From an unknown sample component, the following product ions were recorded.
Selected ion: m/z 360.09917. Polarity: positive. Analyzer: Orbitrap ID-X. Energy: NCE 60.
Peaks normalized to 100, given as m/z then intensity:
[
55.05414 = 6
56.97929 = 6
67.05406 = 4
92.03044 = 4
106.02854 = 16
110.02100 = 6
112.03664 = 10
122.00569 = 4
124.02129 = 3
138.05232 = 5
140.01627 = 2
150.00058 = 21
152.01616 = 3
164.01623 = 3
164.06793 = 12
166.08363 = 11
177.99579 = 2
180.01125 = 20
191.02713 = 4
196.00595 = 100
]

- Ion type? [M+H]+
- Neutral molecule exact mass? 359.0915
- Determine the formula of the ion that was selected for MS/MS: C15H17F3N3O2S+
- Fragment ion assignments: 180.01125 C8H6NO2S+, 150.00058 C7H4NOS+, 106.02854 C6H4NO+
- Peak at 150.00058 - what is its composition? C7H4NOS+
- Determine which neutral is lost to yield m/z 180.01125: C7H11F3N2
- Formula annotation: C15H16F3N3O2S
- DBE: 8
- Substructures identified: amide; tertiary amine; pyrrolidine; furan; thiazole; trifluoromethyl
- Inferred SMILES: O=C(NCC1CCN(CC(F)(F)F)C1)c1csc(-c2ccoc2)n1
